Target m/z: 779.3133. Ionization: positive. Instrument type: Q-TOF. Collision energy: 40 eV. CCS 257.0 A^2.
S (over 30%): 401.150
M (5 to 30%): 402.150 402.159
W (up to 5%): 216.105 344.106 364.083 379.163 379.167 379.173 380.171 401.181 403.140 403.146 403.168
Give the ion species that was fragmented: [2M+Na]+
Neutral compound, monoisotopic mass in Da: 378.1613
Which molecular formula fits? C19H26N2O4S
Precursor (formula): C38H52N4NaO8S2+
Assigned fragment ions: 401.150 C19H26N2NaO4S+
Deduced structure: O=C(Cc1ccccc1)N1CCCC1C(=O)N1CCS(=O)(=O)C(C)(C)C1
